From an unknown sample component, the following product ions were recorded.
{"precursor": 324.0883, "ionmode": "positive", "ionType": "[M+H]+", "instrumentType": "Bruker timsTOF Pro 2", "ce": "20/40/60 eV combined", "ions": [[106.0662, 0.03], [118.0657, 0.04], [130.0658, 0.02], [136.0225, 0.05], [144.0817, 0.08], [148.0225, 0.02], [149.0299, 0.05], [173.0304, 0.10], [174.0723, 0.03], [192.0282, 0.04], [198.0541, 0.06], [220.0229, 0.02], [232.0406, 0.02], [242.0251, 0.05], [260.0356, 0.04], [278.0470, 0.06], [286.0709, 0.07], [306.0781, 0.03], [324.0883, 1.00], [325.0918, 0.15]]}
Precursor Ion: C13H17F3NO3S+
Formula: C13H16F3NO3S
Groups: alcohol, aniline nitrogen, benzene ring, pyrrolidine, trifluoromethyl
Smiles: OC1(C(F)(F)F)CCN(c2ccccc2S(=O)(=O)CC)C1
